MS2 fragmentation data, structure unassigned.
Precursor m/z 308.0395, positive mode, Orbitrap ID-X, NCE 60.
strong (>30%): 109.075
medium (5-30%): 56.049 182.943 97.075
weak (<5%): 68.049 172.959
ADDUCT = [M+H]+
NEUTRAL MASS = 307.0320
PRECURSOR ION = C13H15BrN3O+
FORMULA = C13H14BrN3O
RDBE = 8
GROUPS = amide; benzene ring; pyrazole; aryl bromide
SMILES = Cc1c(CNC(=O)c2cccc(Br)c2)cnn1C
